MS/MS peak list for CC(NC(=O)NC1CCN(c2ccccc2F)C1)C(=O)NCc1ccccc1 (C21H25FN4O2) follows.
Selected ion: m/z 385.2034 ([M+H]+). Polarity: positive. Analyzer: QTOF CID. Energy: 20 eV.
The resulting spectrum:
179.119: 100 | 207.094: 42 | 278.131: 22 | 181.114: 22 | 385.204: 16 | 250.136: 12 | 108.082: 9 | 91.055: 5 | 134.097: 4 | 164.088: 3
